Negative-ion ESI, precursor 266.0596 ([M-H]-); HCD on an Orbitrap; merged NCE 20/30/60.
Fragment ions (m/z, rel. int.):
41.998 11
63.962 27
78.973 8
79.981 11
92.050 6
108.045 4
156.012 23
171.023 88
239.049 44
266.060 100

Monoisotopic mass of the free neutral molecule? 267.0678. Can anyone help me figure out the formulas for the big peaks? 239.049 C10H11N2O3S-, 171.023 C6H7N2O2S-, 156.012 C6H6NO2S-, 92.050 C6H6N-, 79.981 H2NO2S-, 78.973 HNO2S-, 63.962 O2S-. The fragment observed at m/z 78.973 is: HNO2S-. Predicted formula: C11H13N3O3S. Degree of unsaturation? 7. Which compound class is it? Benzene and substituted derivatives / Benzenesulfonamides. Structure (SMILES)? Cc1noc(NS(=O)(=O)c2ccc(N)cc2)c1C. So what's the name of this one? sulfisoxazole.
